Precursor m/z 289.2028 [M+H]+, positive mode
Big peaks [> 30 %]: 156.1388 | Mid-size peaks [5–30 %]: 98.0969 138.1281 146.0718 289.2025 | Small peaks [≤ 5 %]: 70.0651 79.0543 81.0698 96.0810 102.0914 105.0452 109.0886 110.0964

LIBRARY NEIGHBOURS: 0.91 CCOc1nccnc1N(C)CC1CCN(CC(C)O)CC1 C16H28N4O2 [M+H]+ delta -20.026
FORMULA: C16H24N4O
PRECURSOR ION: C16H25N4O+
SMILES: CC(O)CN1CCC(CN(C)c2ncccc2C#N)CC1
INSTRUMENT: Bruker timsTOF Pro 2
COLLISION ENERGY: 20/40/60 eV combined
CCS: 170.1
